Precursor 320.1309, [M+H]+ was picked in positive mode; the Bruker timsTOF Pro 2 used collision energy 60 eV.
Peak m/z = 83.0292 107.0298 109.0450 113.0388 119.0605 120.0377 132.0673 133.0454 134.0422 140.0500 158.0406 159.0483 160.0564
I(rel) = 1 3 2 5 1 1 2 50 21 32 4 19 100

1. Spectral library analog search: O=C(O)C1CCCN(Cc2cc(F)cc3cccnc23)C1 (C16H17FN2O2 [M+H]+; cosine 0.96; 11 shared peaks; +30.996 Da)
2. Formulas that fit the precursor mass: C18H14FN5 (+0.9 ppm), C11H24Cl2FN3O2 (+2.1 ppm), C15H18FN5S (-9.6 ppm), C13H21NO8 (-9.7 ppm), C10H15F2N7O3 (+10.0 ppm); 42 CHNOPSFCl formulas within 10 ppm
3. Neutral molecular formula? C18H14FN5
4. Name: N-[(6-fluoroquinolin-8-yl)methyl]-3-(4H-1,2,4-triazol-3-yl)aniline
5. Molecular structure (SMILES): Fc1cc(CNc2cccc(-c3nnc[nH]3)c2)c2ncccc2c1
